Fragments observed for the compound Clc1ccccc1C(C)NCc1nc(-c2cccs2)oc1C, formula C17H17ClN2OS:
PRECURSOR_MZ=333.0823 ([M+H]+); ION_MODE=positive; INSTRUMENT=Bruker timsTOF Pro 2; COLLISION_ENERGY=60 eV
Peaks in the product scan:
(110.006,100)
(103.055,20) "C8H7+"
(77.039,9) "C6H5+"
(178.033,5) "C9H8NOS+"
(139.031,3) "C8H8Cl+"
Ion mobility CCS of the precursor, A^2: 178.3
